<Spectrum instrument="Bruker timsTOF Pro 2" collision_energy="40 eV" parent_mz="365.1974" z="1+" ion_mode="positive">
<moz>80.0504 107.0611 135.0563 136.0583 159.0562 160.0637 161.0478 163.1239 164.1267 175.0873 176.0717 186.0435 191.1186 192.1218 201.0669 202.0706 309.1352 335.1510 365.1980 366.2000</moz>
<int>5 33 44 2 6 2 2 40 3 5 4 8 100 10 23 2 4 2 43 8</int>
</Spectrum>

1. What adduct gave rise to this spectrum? [M+H]+
2. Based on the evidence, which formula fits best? C21H24N4O2
3. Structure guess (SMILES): COc1ccc(NC(=O)c2cnn(CC(C)C)c2C2CC2)c2cccnc12
